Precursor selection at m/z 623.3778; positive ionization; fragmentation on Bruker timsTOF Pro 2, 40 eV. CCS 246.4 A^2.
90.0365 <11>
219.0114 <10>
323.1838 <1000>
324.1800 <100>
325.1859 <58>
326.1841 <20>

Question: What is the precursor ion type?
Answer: [2M+Na]+
Question: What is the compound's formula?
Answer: C17H24N4O
Question: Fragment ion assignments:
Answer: 323.1838 C17H24N4NaO+
Question: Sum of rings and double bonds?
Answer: 8
Question: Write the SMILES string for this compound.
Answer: COc1ccc(C)cc1C(C)NCc1nnc(C2CC2)n1C
